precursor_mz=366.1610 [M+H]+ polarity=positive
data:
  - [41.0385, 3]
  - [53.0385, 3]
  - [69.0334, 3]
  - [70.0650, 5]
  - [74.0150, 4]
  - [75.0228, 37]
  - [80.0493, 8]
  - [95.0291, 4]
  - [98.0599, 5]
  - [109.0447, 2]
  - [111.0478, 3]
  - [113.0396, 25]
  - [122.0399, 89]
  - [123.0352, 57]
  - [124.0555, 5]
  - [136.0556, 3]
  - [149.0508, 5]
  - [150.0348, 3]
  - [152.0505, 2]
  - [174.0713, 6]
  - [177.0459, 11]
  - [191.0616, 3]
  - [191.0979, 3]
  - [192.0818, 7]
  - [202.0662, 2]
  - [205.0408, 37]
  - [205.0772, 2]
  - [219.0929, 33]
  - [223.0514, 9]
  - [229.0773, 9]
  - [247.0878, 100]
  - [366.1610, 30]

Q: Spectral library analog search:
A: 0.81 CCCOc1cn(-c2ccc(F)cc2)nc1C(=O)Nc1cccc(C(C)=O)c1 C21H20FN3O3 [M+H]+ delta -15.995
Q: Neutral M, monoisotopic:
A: 365.1540
Q: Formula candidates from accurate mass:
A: C21H20FN3O2 (-0.6 ppm), C12H23N5O8 (-2.6 ppm), C10H23ClF3N7O2 (-4.6 ppm), C13H27N5O3S2 (-5.0 ppm); 34 CHNOPSFCl formulas within 5 ppm
Q: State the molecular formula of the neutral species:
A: C21H20FN3O2
Q: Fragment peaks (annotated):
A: 247.0878 C13H12FN2O2+, 205.0408 C10H6FN2O2+, 75.0228 C6H3+
Q: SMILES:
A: CCCOc1cn(-c2ccc(F)cc2)nc1C(=O)N1CCc2ccccc21
Q: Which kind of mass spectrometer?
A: Orbitrap ID-X, MSn scans merged into one pseudo-MS2
Q: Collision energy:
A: stepped or merged NCE 20/30/40/60
